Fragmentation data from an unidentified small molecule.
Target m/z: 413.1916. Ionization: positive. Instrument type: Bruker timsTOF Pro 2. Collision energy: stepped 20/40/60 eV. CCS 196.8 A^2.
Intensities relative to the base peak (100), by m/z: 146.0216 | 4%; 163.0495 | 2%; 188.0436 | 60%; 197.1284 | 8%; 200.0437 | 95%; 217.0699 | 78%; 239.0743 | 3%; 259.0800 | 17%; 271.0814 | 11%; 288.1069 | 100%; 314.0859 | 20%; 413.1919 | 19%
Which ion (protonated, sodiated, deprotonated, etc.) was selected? [M+H]+. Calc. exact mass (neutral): 412.1835. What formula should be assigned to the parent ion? C18H24F3N6O2+. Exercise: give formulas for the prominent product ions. 314.0859 C12H11F3N5O2+, 288.1069 C11H13F3N5O+, 271.0814 C11H10F3N4O+, 259.0800 C10H10F3N4O+, 217.0699 C8H8F3N4+, 200.0437 C8H5F3N3+, 197.1284 C10H17N2O2+, 188.0436 C7H5F3N3+. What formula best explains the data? C18H23F3N6O2. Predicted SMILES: O=C(CCNC(=O)NC1CCCCC1)NCc1nnc2ccc(C(F)(F)F)cn12. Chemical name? 3-[(cyclohexylcarbamoyl)amino]-N-{[6-(trifluoromethyl)-[1,2,4]triazolo[4,3-a]pyridin-3-yl]methyl}propanamide.
